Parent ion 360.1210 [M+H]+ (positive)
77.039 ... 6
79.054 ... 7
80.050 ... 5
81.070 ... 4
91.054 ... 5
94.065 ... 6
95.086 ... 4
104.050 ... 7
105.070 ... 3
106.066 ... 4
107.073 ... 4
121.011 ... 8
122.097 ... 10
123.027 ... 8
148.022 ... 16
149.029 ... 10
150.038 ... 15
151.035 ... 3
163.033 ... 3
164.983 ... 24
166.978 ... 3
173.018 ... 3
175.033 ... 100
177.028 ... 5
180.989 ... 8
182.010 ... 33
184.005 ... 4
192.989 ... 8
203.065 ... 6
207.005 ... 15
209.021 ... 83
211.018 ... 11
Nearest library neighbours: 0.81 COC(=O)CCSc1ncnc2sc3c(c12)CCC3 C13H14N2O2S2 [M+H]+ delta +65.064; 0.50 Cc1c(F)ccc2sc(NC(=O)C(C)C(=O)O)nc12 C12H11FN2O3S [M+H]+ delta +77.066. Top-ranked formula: C18H21N3OS2. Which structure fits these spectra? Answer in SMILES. N#CC1(CCCSc2ncnc3sc4c(c23)CCC4)CCOCC1. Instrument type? Bruker timsTOF Pro 2. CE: 60 eV. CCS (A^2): 184.3.
